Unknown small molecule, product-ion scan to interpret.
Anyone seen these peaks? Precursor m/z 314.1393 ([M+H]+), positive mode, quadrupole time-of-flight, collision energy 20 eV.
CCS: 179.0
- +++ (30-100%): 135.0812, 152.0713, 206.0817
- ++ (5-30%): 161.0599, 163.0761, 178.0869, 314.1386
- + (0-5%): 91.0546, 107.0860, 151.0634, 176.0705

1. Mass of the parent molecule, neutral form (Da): 313.1314
2. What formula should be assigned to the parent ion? C18H20NO4+
3. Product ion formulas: 206.0817 C11H12NO3+, 178.0869 C10H12NO2+, 163.0761 C10H11O2+, 152.0713 C8H10NO2+, 135.0812 C9H11O+
4. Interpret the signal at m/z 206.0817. C11H12NO3+
5. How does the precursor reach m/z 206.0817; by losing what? C7H8O
6. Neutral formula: C18H19NO4
7. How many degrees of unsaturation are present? 10
8. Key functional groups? amide, benzene ring
9. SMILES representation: Cc1ccc(OC(C)C(=O)Nc2ccc3c(c2)OCCO3)cc1
10. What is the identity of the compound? N-(2,3-dihydro-1,4-benzodioxin-6-yl)-2-(4-methylphenoxy)propanamide
